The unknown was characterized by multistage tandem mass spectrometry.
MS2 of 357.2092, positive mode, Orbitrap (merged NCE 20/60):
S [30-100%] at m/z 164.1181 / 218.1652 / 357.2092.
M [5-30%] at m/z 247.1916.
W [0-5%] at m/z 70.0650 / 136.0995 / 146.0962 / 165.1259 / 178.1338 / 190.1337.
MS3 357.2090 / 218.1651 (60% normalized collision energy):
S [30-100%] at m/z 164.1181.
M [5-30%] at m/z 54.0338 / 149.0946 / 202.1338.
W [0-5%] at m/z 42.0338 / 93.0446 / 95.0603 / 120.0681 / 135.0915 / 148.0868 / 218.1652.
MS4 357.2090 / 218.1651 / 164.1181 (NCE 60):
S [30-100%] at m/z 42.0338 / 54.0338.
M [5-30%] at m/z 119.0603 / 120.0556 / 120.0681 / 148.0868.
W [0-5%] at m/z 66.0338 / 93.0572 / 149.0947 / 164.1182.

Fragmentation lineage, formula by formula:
C17H27F2N4O2+, minus C4H7F2NO2 gives C13H20N3+, minus C4H6 gives C9H14N3+
- What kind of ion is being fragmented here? [M+H]+
- Top-ranked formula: C17H26F2N4O2
- Canonical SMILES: Cc1cc(N2CCC(N(C)C(=O)COC(F)F)CC2)nc(C(C)C)n1
